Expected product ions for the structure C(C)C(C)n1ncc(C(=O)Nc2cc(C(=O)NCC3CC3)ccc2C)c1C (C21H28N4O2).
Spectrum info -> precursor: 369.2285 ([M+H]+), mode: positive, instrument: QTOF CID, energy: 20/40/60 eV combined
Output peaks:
83.0605 (3, C4H7N2+), 106.0655 (2, C7H8N+), 109.0399 (90, C5H5N2O+), 134.0607 (3, C8H8NO+), 139.1234 (2, C8H15N2+), 160.0398 (3, C9H6NO2+), 165.1030 (42, C9H13N2O+), 214.0982 (7, C12H12N3O+), 242.0931 (36, C13H12N3O2+), 298.1556 (100, C17H20N3O2+), 313.1660 (2, C17H21N4O2+), 315.1814 (6, C17H23N4O2+), 369.2289 (40, C21H29N4O2+)
Collision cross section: 202.2
